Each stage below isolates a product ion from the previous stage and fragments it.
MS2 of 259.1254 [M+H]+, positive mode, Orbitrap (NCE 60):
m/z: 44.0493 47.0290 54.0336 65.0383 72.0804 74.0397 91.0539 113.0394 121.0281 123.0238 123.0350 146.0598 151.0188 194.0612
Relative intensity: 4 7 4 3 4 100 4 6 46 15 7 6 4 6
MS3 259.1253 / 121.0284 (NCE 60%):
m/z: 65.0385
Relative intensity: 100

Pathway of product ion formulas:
C12H17F2N2O2+, minus C5H12F2N2 gives C7H5O2+
Formula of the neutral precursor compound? C12H16F2N2O2
Proposed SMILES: CCNCCNC(=O)c1ccccc1OC(F)F
